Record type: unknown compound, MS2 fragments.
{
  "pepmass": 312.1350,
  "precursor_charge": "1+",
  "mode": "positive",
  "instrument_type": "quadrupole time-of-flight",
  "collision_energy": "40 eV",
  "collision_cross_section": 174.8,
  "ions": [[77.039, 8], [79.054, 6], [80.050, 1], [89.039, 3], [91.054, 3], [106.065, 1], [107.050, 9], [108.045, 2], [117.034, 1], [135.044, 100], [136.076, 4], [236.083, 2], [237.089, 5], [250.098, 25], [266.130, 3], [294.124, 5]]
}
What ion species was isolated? [M+H]+. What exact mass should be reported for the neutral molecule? 311.1270. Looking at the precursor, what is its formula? C17H18N3O3+. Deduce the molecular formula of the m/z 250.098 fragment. C15H12N3O+. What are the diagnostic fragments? 91.054 = benzyl/tropylium, 77.039 = phenyl. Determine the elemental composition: C17H17N3O3. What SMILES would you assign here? CCc1nn(Cc2cccc(C(=O)O)c2)c(=O)c(C#N)c1CC.
